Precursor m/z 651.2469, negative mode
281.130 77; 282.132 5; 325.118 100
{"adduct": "[2M-H]-", "neutral_mass": "326.1267", "formula": "C18H18N2O4", "smiles": "c12ccccc1CN(C(=O)c1c(C)noc1C1CC1)CC2C(=O)O", "instrument": "Bruker timsTOF Pro 2", "collision_energy": "20 eV", "ccs": "245.4"}
